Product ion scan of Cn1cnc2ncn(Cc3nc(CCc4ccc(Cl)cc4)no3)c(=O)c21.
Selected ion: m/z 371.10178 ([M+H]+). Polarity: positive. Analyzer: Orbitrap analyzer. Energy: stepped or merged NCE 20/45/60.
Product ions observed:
- '163.06156','100' C7H7N4O+
- '151.06149','49' C6H7N4O+
- '371.10204','45' C17H16ClN6O2+
- '233.07876','31' C9H9N6O2+
- '135.06647','27' C6H7N4+
- '164.06939','25'
- '134.03486','24' C6H4N3O+
- '181.07222','24'
